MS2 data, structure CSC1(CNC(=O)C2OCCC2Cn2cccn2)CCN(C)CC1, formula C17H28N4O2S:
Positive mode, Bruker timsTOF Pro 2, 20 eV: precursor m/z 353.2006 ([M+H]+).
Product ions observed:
151.086 13 C8H11N2O+
158.100 34 C8H16NS+
179.082 24 C9H11N2O2+
237.160 14 C13H21N2O2+
262.157 4
285.162 10 C14H25N2O2S+
305.198 44 C16H25N4O2+
353.201 100 C17H29N4O2S+
CCS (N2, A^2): 251.0
